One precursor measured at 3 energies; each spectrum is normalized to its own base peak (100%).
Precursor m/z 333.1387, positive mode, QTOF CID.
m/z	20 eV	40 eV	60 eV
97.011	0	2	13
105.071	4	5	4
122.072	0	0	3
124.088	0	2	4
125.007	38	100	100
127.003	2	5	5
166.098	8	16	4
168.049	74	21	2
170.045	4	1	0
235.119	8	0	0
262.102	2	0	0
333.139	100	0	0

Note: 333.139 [C16H21N4O2S+] is the top peak at low CE, replaced by 125.007 [C6H5OS+] once the energy is high.
{"adduct": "[M+H]+", "formula": "C16H20N4O2S", "smiles": "Cc1ccc(C(=O)N2CCOC(c3ccnc(N(C)C)n3)C2)s1"}
